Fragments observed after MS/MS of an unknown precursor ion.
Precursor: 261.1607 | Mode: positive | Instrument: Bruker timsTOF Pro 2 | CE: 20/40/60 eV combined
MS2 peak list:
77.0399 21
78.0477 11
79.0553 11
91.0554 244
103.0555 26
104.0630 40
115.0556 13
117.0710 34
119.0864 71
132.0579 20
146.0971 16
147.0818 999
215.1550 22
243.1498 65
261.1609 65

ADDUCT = [M+H]+
NEUTRAL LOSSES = H2O (water) to 243.1498
FORMULA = C15H20N2O2
SMILES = CC(C)c1ccc(C(=O)NC2CCCNC2=O)cc1
